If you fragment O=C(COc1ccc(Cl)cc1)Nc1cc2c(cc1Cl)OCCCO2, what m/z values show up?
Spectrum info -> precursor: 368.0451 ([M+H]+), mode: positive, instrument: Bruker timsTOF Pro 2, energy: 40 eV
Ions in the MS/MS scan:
77.039,"9.7" C6H5+
111.001,"24.3" C6H4Cl+
113.016,"18.0" C6H6Cl+
141.011,"30.5" C7H6ClO+
148.041,"7.3" C8H6NO2+
149.048,"16.4" C8H7NO2+
178.087,"8.2" C10H12NO2+
205.074,"16.7" C11H11NO3+
206.082,"100.0" C11H12NO3+
212.048,"15.1" C10H11ClNO2+
Collision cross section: 188.2
